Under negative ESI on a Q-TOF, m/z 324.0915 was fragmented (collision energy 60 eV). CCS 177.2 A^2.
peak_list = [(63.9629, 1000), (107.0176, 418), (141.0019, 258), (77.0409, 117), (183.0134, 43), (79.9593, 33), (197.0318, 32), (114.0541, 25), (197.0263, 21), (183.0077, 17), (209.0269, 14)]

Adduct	[M-H]-
Neutral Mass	325.0984
Formula	C15H19NO5S
Fragments	141.0019 C6H5O2S-, 107.0176 C3H7O2S-, 63.9629 O2S-
Smiles	CCCS(=O)(=O)c1ccccc1C(=O)N1CCC(C(=O)O)C1
